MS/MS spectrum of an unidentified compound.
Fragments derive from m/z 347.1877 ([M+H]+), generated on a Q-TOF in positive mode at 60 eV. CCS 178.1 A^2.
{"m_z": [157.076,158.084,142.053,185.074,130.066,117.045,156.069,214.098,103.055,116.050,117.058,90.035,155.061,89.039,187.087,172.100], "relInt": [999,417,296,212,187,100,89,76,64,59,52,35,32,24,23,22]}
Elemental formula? C21H22N4O. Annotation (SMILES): Cc1nc2ccc(C(=O)N3CCC(Nc4ccccc4)C3)cc2nc1C.
